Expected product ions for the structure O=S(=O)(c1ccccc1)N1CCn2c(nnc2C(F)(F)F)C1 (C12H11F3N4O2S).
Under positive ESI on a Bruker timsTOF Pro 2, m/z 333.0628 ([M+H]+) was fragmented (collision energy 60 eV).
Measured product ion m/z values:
|m/e|Intensity|assignment|
|---|---|---|
|77.0395|131||
|91.0111|197||
|96.0203|21||
|118.0217|999|C3H2F2N3+|
|120.0064|21||
|138.0279|449|C3H3F3N3+|
|144.0373|248|C5H4F2N3+|
|150.0277|95|C4H3F3N3+|
|163.0237|44|C4H2F3N4+|
|164.0433|143|C5H5F3N3+|
|177.0384|21|C5H4F3N4+|
|191.0544|337|C6H6F3N4+|
Collision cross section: 165.9
